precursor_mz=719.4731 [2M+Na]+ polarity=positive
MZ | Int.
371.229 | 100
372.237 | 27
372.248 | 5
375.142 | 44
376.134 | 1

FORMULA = C20H32N2O3
RDBE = 6
INSTRUMENT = Bruker timsTOF Pro 2
COLLISION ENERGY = 20 eV
CCS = 272.1
